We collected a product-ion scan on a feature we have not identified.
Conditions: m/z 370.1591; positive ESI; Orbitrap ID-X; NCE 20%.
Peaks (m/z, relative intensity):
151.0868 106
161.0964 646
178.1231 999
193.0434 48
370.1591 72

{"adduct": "[M+H]+", "neutral_mass": "369.1511", "formula": "C20H23N3O2S", "rdbe": "11", "class": "Benzene and substituted derivatives / N-phenylthioureas", "smiles": "CC(=O)Nc1ccc(NC(=S)NC(=O)c2ccc(C(C)(C)C)cc2)cc1", "name": "Tenovin-1"}
